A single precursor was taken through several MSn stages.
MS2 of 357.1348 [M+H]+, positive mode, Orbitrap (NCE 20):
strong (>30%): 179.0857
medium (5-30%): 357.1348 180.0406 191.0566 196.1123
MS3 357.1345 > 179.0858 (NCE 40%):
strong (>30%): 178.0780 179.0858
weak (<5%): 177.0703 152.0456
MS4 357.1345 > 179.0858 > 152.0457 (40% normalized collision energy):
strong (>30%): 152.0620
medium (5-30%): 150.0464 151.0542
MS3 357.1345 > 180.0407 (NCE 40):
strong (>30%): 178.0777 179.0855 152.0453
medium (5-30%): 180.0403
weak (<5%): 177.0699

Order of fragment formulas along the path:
C21H17N4O2+ -(C7H6N4O2)-> C14H11+
{"formula": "C21H16N4O2", "smiles": "O=C(c1ccc2[nH]c(=O)[nH]c2n1)N1Cc2ccccc2-c2ccccc2C1"}
